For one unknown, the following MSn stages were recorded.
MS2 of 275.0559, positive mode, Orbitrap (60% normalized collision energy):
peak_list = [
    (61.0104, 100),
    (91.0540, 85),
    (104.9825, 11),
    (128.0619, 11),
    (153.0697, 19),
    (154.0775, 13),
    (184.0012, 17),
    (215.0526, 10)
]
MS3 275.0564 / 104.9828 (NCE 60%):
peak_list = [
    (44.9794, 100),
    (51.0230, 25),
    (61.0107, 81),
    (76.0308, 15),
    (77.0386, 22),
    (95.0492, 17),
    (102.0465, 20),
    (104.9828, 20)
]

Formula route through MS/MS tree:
C15H15OS2+, minus C12H10O gives C3H5S2+
adduct	[M+H]+
formula	C15H14OS2
smiles	O=C1C(=Cc2ccccc2)CCC1=C1SCCS1
